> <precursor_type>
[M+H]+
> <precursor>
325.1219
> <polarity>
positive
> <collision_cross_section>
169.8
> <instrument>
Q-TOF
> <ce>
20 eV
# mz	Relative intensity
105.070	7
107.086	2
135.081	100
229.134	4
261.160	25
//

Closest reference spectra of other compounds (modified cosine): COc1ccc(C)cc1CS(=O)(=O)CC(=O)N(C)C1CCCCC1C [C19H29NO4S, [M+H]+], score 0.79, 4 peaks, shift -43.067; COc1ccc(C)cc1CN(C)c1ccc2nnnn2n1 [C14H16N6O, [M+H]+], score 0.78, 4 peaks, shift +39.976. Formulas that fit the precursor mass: C15H20N2O4S (+0.8 ppm), C18H16F4O (+2.8 ppm), C17H21ClO4 (+5.5 ppm); 60 CHNOPSFCl formulas within 10 ppm. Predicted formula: C15H20N2O4S. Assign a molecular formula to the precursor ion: C15H21N2O4S+. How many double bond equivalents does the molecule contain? 7. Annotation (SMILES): COc1ccc(C)cc1CS(=O)(=O)Cc1nnc(C(C)C)o1.
